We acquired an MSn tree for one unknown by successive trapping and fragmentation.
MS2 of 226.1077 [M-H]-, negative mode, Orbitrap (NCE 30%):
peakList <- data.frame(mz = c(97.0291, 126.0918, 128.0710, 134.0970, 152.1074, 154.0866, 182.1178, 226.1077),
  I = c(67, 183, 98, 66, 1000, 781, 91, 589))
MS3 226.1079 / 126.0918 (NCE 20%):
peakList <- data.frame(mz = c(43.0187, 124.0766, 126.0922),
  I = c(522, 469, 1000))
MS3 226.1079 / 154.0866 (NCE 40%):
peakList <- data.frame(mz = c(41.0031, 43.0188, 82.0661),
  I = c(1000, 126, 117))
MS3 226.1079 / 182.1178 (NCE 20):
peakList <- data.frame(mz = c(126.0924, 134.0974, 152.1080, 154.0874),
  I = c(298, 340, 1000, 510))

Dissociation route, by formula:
C11H16NO4-, minus C4H4O3 gives C7H12NO-
C11H16NO4-, minus C3H4O2 gives C8H12NO2-
C11H16NO4-, minus CO2 gives C10H16NO2-
Formula: C11H17NO4
Smiles: O=C(O)C1CCCCN1C(=O)C1CCCO1
